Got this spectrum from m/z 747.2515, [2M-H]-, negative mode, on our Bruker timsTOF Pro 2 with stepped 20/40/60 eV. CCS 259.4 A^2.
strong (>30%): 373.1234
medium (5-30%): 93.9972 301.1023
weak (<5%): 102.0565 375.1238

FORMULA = C19H22N2O4S
FRAGMENTS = 93.9972 CH4NO2S-
SMILES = c12ccccc1CN(S(=O)(=O)N(C)CCC(=O)O)C(c1ccccc1)C2
